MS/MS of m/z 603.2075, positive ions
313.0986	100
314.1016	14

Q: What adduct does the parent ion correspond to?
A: [2M+Na]+
Q: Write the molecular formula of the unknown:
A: C15H18N2O2S
Q: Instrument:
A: Bruker timsTOF Pro 2
Q: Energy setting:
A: 20/40/60 eV combined
Q: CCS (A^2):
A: 240.5
